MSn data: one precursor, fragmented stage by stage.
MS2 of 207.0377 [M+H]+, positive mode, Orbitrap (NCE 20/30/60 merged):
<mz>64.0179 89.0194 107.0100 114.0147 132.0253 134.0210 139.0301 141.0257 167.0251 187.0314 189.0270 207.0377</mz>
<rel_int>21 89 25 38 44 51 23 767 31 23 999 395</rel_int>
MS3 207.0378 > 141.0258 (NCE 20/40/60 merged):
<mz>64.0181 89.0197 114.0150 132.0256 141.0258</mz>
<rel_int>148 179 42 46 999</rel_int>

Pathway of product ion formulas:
C7H6F3N2O2+ -(CH3FO2)-> C6H3F2N2+
Based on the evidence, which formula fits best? C7H5F3N2O2
2D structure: FC(F)(F)c1ccnc(N)c1C(=O)O
Can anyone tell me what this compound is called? 2-AMINO-4-(TRIFLUOROMETHYL)NICOTINIC ACID
